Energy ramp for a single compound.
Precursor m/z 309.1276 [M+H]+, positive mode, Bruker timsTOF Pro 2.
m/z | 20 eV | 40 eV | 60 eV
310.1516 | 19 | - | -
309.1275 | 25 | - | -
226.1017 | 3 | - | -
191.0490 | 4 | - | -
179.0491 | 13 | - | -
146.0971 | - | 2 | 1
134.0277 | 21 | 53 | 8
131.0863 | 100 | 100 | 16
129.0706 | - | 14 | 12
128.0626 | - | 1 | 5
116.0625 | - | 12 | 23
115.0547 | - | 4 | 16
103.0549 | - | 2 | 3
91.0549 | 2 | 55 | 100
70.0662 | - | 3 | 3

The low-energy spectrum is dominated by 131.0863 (C10H11+), the high-energy spectrum by 91.0549 (C7H7+).
FRAGMENTS: 134.0277 C4H8NO2S+; 131.0863 C10H11+; 129.0706 C10H9+; 116.0625 C9H8+; 115.0547 C9H7+; 91.0549 C7H7+
FORMULA: C15H20N2O3S
SMILES: CCC1c2ccccc2CN1C(=O)CN1CCCS1(=O)=O
